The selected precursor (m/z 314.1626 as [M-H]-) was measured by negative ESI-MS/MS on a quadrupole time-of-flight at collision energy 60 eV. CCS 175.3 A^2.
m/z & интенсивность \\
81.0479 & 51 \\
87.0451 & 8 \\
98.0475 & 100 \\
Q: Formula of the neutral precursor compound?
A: C16H21N5O2
Q: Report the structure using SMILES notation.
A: CC(C)(C(=O)O)C(NCc1nnnn1C1CC1)c1ccccc1
